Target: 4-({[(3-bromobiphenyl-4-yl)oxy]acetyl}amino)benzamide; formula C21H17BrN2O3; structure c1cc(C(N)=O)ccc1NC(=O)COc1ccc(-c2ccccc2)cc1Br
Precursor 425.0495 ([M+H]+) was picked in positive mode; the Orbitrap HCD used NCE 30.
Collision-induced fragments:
m/z = 120.0439; 247.9830; 177.0655; 106.0647; 425.0492; 260.9908; 182.0724; 408.0232
relative abundance = 999; 957; 928; 471; 460; 433; 311; 308
assignment = C7H6NO+; C12H9BrO+; C9H9N2O2+; C7H8N+; C21H18BrN2O3+; C13H10BrO+; C13H10O+; C21H15BrNO3+
